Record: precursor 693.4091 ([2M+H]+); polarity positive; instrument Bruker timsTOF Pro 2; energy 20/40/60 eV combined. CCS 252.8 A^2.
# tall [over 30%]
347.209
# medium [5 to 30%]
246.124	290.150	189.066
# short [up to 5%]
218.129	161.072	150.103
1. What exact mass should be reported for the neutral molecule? 346.2005
2. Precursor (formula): C36H53N8O6+
3. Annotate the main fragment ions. 347.209 C18H27N4O3+; 290.150 C15H20N3O3+; 246.124 C13H16N3O2+; 189.066 C10H9N2O2+
4. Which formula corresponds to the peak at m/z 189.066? C10H9N2O2+
5. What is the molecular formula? C18H26N4O3
6. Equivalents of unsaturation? 8
7. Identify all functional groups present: amide; lactam; imidazole
8. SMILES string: Cn1ccnc1C1C(C(=O)N2CCCCCO2)CCC(=O)N1C1CC1
9. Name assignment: (5S,6S)-1-cyclopropyl-6-(1-methyl-1H-imidazol-2-yl)-5-(1,2-oxazepane-2-carbonyl)piperidin-2-one
